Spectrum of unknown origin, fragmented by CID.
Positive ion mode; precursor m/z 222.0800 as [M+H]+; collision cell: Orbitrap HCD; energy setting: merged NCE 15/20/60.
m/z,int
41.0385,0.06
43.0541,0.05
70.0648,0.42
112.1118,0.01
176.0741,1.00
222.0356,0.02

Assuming [M+H]+, what neutral mass results? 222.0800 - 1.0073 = 221.0727 Da.
Accurate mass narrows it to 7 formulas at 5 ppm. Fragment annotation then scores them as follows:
C7H13FN3O2P -1.0 ppm, 100%
C6H9F2N5O2 +1.3 ppm, 99%
C8H15NO4S +2.5 ppm, 100%
Tied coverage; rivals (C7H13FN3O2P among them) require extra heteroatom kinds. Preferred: C8H15NO4S, +2.5 ppm, RDBE 2.
Fragment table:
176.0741 C7H14NO2S+, loss of formic acid (or H2O + CO) (CH2O2)
70.0648 C4H8N+, loss of C4H8O4S; pyrrolinium (proline/pyrrolidine immonium)
43.0541 C3H7+, loss of C5H9NO4S
41.0385 C3H5+, loss of C5H11NO4S
Proposed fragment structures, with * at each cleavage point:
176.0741 *C1CCCN1S(=O)(=O)CCC
70.0648 *C1CCCN1*
Solution: 1-(propane-1-sulfonyl)pyrrolidine-2-carboxylic acid (C8H15NO4S), SMILES C(C)CS(=O)(=O)N1CCCC1C(=O)O.
